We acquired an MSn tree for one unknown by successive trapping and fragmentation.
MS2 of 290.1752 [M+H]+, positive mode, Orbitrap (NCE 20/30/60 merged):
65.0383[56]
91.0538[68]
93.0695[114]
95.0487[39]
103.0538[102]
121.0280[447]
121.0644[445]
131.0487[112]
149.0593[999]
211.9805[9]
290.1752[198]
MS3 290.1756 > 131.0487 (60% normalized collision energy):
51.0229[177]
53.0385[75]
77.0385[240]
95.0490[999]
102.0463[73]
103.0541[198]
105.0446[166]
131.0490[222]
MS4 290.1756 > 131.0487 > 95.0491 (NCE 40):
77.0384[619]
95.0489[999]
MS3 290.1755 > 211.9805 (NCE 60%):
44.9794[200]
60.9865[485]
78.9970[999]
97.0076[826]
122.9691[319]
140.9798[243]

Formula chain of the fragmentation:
C17H24NO3+ -(C8H17NO2)-> C9H7O+ -(C3)-> C6H7O+
1. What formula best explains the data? C17H23NO3
2. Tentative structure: CCOc1ccccc1C(=O)N1CCOC2CCCCC21
